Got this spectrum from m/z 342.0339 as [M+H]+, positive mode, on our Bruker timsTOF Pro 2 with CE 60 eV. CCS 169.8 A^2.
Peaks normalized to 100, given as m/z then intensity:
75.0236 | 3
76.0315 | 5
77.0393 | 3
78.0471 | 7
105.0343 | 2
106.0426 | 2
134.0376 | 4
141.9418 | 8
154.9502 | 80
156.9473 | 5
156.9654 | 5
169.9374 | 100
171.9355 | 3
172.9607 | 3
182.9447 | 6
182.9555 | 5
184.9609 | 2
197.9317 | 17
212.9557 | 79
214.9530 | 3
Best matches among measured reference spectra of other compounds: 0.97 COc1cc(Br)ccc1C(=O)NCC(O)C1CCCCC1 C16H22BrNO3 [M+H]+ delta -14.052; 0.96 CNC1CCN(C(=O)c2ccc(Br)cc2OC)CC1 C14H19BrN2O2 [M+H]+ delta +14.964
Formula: C14H16BrNO4
Are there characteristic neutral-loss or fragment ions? 77.0393 = phenyl
Sum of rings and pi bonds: 7
Resolved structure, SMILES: COc1cc(Br)ccc1C(=O)N1CCC(C(=O)O)CC1
